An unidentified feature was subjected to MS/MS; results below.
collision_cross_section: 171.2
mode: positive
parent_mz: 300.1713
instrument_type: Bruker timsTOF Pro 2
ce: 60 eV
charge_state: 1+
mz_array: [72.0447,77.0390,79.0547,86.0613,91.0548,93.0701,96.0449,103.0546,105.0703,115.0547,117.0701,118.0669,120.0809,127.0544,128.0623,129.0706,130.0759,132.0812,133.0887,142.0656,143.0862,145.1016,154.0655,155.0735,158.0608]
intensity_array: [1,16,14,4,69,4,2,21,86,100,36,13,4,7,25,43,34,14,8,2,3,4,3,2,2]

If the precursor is [M+H]+, then M = 300.1713 - 1.0073 = 299.1640 Da.
Of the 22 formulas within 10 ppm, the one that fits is C17H21N3O2 (+2.2 ppm, RDBE 9).
So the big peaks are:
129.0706 C10H9+, loss of C7H13N3O2
117.0701 C9H9+, loss of C8H13N3O2
115.0547 C9H7+, loss of C8H15N3O2
105.0703 C8H9+, loss of C9H13N3O2
91.0548 C7H7+, loss of C10H15N3O2
So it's Cc1ccccc1C1(CNC(=O)Nc2c(C)noc2C)CC1, which fits C17H21N3O2.
